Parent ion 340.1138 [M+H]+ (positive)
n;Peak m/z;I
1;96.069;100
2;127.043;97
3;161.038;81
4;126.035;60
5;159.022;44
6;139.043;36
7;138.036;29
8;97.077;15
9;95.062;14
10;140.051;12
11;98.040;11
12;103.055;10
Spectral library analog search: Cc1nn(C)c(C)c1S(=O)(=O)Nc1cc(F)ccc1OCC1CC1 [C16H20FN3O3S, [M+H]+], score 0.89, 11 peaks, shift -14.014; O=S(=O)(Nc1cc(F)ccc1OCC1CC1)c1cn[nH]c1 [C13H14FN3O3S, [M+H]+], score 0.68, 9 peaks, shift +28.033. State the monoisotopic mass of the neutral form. 339.1053. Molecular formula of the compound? C15H18FN3O3S. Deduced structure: Cc1n[nH]c(C)c1S(=O)(=O)Nc1cc(F)ccc1OCC1CC1. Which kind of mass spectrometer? Bruker timsTOF Pro 2. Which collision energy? 40 eV. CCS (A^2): 176.9.
